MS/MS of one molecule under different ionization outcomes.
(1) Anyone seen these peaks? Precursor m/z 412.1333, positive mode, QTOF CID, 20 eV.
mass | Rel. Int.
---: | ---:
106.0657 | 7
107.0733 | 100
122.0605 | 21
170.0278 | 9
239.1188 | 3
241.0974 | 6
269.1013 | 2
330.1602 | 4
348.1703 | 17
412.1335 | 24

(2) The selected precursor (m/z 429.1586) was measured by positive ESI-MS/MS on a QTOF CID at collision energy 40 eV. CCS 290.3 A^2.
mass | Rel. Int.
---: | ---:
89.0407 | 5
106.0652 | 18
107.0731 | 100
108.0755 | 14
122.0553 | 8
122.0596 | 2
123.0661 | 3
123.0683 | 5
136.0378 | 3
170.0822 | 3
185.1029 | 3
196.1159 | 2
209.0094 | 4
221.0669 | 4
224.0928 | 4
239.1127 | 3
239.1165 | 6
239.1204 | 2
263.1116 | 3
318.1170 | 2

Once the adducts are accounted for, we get 411.1260 from 412.1333 as [M+H]+, 411.1248 from 429.1586 as [M+NH4]+.
Neutral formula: C21H21N3O4S. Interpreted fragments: from the [M+H]+ precursor, 241.0974 C14H13N2O2+; 170.0278 C7H8NO2S+; 107.0733 C7H9N+; 106.0657 C7H8N+. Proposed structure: Cc1cccc(NS(=O)(=O)c2cc(NC(=O)c3cc(C4CC4)on3)ccc2C)c1.
